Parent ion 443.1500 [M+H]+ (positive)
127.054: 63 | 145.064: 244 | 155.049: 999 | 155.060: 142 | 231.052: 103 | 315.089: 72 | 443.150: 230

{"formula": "C28H18N4O2", "fragments": "315.089 C18H11N4O2+; 155.049 C11H7O+; 127.054 C10H7+", "name": "3-(2-naphthoyl)-1,5-diphenyl[1,2,4]triazolo[4,3-a]pyrimidin-7(1H)-one", "smiles": "O=C(c1ccc2ccccc2c1)c1nn(-c2ccccc2)c2nc(=O)cc(-c3ccccc3)n12", "instrument": "Orbitrap ID-X", "collision_energy": "merged NCE 20/45/60"}
